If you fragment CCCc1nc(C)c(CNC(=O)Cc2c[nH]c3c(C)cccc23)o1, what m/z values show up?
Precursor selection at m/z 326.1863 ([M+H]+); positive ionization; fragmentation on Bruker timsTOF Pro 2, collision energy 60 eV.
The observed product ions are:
- strong (>30%): 144.0812
- medium (5-30%): 68.0503 85.0767 91.0549 96.0450 115.0548 142.0655 143.0735
- weak (<5%): 110.0607 117.0704 128.0500 129.0588 138.0920 154.0659 155.0728
